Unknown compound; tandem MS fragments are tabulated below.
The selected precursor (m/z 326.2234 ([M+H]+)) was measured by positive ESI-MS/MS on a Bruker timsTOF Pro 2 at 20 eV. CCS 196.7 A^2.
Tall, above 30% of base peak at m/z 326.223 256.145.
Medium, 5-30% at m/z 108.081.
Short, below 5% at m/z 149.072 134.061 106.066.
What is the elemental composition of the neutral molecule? C20H27N3O. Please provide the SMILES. CC(C)C(C)Nc1cccc(C(=O)NCc2ccncc2C)c1C.
